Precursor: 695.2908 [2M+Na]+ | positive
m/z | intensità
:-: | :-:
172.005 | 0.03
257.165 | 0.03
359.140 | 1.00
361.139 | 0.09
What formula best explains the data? C17H24N2O3S. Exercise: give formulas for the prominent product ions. 172.005 C4H7NNaO3S+. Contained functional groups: sulfone; urea; benzene ring; pyrrolidine. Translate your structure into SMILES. CS(=O)(=O)CCNC(=O)N1CC(c2ccccc2)C2(CCC2)C1. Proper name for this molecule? N-(2-methanesulfonylethyl)-8-phenyl-6-azaspiro[3.4]octane-6-carboxamide. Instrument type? Bruker timsTOF Pro 2. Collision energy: stepped 20/40/60 eV. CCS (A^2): 257.9.
